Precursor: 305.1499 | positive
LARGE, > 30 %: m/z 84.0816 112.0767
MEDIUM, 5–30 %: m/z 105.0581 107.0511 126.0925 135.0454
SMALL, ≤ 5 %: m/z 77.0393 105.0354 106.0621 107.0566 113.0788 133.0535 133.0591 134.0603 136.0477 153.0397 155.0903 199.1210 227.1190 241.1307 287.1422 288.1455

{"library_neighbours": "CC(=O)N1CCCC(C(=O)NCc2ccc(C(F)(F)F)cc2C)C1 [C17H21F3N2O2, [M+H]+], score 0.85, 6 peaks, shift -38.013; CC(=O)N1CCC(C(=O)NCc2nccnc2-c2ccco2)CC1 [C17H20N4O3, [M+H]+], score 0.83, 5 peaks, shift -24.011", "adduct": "[M+H]+", "neutral_mass": "304.1423", "candidate_formulas": "C16H20N2O4 (+1.0 ppm), C16H23ClF2O (+6.8 ppm), C7H19F3N8S (+6.8 ppm); 29 CHNOPSFCl formulas within 10 ppm", "formula": "C16H20N2O4", "fragments": "135.0454 C8H7O2+, 112.0767 C6H10NO+, 107.0511 C7H7O+, 105.0581 C7H7N+, 84.0816 C5H10N+", "diagnostic_ions": "84.0816 = tetrahydropyridinium (piperidine type)", "groups": "carboxylic acid; amide; benzene ring; piperidine", "smiles": "CC(=O)N1CCCC(C(=O)NCc2ccc(C(=O)O)cc2)C1", "instrument": "Bruker timsTOF Pro 2", "collision_energy": "40 eV", "ccs": "159.3"}
